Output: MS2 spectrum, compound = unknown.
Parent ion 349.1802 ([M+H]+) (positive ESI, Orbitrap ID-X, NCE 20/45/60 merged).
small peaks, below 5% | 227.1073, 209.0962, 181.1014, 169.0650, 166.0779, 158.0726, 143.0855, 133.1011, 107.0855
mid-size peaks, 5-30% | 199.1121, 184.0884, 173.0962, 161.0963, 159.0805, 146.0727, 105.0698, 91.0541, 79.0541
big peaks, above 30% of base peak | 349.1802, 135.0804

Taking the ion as [M+H]+, the neutral mass is 349.1802 - 1.0073 = 348.1729 Da.
With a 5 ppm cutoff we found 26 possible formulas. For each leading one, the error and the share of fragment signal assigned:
C16H24N6OS -0.9 ppm, 100%
C23H24O3 +1.1 ppm, 100%
C20H25FO4 -2.2 ppm, 98%
C17H25N4O2P +4.1 ppm, 100%
Parsimony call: C23H24O3 (+1.1 ppm, RDBE 12) beats C16H24N6OS, which covers the fragments equally but needs more heteroatom kinds.
Taking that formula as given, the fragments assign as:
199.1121 C14H15O+, loss of C9H10O2
184.0884 C13H12O+, loss of C10H13O2
173.0962 C12H13O+, loss of C11H12O2
161.0963 C11H13O+, loss of C12H12O2
159.0805 C11H11O+, loss of C12H14O2
146.0727 C10H10O+, loss of C13H15O2
105.0698 C8H9+, loss of C15H16O3
91.0541 C7H7+, loss of C16H18O3; benzyl/tropylium
79.0541 C6H7+, loss of C17H18O3
On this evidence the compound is Pentagamavunon-1 (C23H24O3), SMILES Cc1cc(C=C2CCC(=Cc3cc(C)c(O)c(C)c3)C2=O)cc(C)c1O.
